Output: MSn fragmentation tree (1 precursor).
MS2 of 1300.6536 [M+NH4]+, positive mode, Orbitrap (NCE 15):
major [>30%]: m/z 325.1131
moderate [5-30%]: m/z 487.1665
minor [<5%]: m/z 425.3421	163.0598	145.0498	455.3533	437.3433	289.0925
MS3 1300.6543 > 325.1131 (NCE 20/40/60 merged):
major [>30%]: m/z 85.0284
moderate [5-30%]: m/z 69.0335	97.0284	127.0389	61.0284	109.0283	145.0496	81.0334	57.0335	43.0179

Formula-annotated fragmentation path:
C60H102NO29+ -(C48H81NO19)-> C12H21O10+
Question: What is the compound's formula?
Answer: C60H98O29
Question: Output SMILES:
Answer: CC1(C)CC2C3=CCC4C5(C)CCC(OC6OC(CO)C(O)C(OC7OC(CO)C(O)C(OC8OC(CO)C(O)C(OC9OC(COC%10OC(CO)C(O)C(O)C%10O)C(O)C(O)C9O)C8O)C7O)C6O)C(C)(C)C5CCC4(C)C3(C)CCC2(C(=O)O)CC1O
